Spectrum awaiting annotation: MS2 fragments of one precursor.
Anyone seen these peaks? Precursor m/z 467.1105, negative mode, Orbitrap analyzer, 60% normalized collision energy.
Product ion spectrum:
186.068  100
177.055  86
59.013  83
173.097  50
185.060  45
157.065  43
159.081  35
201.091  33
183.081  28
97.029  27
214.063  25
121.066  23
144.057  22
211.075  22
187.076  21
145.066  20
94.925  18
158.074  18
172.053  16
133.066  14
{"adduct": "[M+Cl]-", "formula": "C22H24O9", "class": "Terpene lactones", "np_class": "Terpenoids; Sesquiterpenoids", "smiles": "C12OC(=O)C(=C)C1C(OC(=O)C(=CC)COC(C)=O)C(O)C(C)=C1C(=O)C3OC3(C)C12"}
